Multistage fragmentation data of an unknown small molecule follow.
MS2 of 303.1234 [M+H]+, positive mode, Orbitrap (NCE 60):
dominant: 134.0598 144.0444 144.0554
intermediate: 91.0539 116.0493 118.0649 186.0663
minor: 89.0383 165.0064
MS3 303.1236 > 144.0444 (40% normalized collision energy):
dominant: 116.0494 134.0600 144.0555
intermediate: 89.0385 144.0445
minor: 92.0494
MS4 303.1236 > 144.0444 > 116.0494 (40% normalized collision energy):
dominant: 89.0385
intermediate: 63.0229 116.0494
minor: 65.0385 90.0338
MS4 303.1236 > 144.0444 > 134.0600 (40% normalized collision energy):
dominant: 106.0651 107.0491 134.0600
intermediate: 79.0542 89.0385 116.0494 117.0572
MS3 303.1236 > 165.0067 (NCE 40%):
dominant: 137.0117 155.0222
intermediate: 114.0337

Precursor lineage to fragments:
C18H15N4O+ -(C9H9N3)-> C9H6NO+ -(CO)-> C8H6N+
Formula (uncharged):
C18H14N4O
Putative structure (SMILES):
O=C(Nc1cn[nH]c1-c1ccccc1)c1ccc2[nH]ccc2c1
